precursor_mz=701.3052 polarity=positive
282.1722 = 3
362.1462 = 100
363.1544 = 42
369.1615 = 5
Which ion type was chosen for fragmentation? [2M+Na]+
State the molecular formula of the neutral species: C19H21N3O3
What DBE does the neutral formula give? 11
Instrument: Bruker timsTOF Pro 2
Energy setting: stepped 20/40/60 eV
Collision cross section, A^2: 257.8
